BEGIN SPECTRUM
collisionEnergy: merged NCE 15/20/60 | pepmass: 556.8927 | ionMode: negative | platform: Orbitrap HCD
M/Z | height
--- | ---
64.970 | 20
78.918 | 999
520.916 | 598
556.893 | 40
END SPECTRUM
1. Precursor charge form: [M+Cl]-
2. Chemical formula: C20H16Br2N2O3S
3. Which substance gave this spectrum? RS-1
4. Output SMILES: c1ccccc1CNS(=O)(=O)c1cc(C(=O)Nc2ccc(Br)cc2)ccc1Br
